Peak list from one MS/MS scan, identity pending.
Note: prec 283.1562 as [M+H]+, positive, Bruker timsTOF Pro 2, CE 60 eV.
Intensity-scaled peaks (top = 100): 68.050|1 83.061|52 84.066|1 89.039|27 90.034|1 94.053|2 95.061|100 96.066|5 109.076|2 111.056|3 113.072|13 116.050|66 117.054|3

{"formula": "C16H18N4O", "smiles": "Cn1nccc1C1OCCC1NCc1cccc(C#N)c1"}
